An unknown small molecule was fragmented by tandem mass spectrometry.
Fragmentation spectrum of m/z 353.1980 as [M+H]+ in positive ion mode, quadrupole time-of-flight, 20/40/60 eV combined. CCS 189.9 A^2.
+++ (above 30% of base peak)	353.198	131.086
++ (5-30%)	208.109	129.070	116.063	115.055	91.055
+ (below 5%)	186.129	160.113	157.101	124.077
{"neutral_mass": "352.1899", "fragments": "208.109 C10H14N3O2+, 131.086 C10H11+, 129.070 C10H9+, 116.063 C9H8+, 91.055 C7H7+", "formula": "C20H24N4O2", "groups": "lactam, tertiary amine, benzene ring", "name": "1-{1-[(2,3-dihydro-1H-inden-4-yl)methyl]azetidin-3-yl}-4-(3-methyl-1,2,4-oxadiazol-5-yl)pyrrolidin-2-one", "smiles": "Cc1noc(C2CC(=O)N(C3CN(Cc4cccc5c4CCC5)C3)C2)n1"}
